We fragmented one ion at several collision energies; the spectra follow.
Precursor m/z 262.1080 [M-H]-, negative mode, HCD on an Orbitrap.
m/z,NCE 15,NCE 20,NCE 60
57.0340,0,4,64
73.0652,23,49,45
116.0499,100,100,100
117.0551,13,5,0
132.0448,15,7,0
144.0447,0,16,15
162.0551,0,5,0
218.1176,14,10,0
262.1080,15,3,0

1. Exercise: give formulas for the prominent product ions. 218.1176 C13H16NO2-; 144.0447 C9H6NO-; 132.0448 C8H6NO-; 116.0499 C8H6N-; 73.0652 C4H9O-; 57.0340 C3H5O-
2. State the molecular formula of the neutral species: C14H17NO4
3. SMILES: CC(C)(C)OC(=O)N1Cc2ccccc2C1C(=O)O
